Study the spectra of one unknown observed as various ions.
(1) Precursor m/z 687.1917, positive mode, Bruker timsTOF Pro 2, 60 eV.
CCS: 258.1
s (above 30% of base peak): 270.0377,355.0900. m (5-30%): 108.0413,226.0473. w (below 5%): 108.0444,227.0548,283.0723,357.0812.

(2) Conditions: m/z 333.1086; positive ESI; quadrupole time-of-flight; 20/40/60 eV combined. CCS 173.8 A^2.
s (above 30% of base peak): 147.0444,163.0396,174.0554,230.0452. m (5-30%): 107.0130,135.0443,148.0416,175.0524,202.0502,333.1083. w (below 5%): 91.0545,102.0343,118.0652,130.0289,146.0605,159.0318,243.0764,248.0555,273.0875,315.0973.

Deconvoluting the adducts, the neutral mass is 332.1012 from 687.1917 as [2M+Na]+, 332.1013 from 333.1086 as [M+H]+.
- Formula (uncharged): C16H16N2O6
- Main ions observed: from the [2M+Na]+ precursor, 355.0900 C16H16N2NaO6+, 226.0473 C11H9NNaO3+, 108.0413 C4H7NNaO+
- Suggested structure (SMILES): CN(CCC(=O)O)C(=O)c1ncoc1-c1ccc2c(c1)OCCO2
